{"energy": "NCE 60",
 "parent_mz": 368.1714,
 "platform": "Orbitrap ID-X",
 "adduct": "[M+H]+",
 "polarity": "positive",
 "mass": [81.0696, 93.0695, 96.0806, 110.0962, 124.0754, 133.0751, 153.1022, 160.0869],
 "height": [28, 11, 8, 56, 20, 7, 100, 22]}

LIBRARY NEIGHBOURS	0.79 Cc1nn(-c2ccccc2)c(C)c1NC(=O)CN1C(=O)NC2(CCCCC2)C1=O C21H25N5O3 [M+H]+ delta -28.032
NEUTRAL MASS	367.1644
CANDIDATE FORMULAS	C19H21N5O3 (-0.9 ppm), C11H25N7O5S (+0.9 ppm), C11H23ClFN9O2 (-1.6 ppm); 26 CHNOPSFCl formulas within 5 ppm
FORMULA	C19H21N5O3
FRAGMENTS	160.0869 C9H10N3+; 153.1022 C8H13N2O+; 124.0754 C7H10NO+; 110.0962 C7H12N+; 96.0806 C6H10N+; 93.0695 C7H9+; 81.0696 C6H9+
SMILES	O=C(CN1C(=O)NC2(CCCCC2)C1=O)Nc1cccc(-c2cn[nH]c2)c1
